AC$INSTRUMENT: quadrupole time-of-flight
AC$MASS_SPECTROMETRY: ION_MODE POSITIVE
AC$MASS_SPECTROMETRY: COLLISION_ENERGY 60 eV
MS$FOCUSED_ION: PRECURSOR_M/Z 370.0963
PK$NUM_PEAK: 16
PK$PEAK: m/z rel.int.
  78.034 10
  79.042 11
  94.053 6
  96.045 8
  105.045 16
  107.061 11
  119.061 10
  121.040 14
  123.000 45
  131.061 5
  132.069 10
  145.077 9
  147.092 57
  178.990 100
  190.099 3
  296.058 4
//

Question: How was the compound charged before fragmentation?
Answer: [M+H]+
Question: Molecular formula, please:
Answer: C19H16ClN3O3
Question: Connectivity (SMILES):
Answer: O=C(NC1CCCN(c2cccnc2)C1=O)c1cc2cc(Cl)ccc2o1
